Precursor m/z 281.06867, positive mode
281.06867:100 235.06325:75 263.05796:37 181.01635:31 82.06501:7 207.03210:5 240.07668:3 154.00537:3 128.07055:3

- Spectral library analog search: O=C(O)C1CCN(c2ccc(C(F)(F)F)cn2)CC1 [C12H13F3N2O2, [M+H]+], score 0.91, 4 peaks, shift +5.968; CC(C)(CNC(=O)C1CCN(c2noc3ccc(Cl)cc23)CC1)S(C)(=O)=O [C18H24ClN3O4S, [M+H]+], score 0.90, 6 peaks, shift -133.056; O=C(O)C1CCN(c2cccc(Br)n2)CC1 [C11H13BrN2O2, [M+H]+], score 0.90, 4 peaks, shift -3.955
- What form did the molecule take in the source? [M+H]+
- Molecular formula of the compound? C13H13ClN2O3
- Structural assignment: O=C(O)C1CCN(c2noc3ccc(Cl)cc23)CC1
- Which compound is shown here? 1-(5-chloro-1,2-benzoxazol-3-yl)piperidine-4-carboxylic acid
- Which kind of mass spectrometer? Orbitrap ID-X
- Energy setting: NCE 20
